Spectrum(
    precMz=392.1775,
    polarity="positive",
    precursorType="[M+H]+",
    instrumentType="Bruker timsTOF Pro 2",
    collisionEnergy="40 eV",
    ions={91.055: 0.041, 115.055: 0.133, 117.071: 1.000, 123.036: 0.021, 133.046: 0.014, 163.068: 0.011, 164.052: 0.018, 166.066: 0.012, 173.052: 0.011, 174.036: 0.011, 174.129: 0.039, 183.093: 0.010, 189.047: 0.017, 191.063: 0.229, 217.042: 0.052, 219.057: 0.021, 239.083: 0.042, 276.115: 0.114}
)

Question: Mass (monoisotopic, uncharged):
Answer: 391.1696
Question: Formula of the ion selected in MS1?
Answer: C23H23FN3O2+
Question: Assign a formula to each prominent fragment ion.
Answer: 276.115 C14H15FN3O2+; 239.083 C14H11N2O2+; 217.042 C11H6FN2O2+; 191.063 C10H8FN2O+
Question: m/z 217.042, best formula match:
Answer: C11H6FN2O2+
Question: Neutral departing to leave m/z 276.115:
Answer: C9H8
Question: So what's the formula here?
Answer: C23H22FN3O2
Question: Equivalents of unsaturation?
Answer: 14
Question: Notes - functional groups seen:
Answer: amide; benzene ring; aryl fluoride
Question: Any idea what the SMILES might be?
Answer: CCCN(C(=O)c1ccc(=O)n(-c2ccc(F)cc2)n1)C1CCc2ccccc21
Question: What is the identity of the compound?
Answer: N-(2,3-dihydro-1H-inden-1-yl)-1-(4-fluorophenyl)-6-oxo-N-propyl-1,6-dihydropyridazine-3-carboxamide
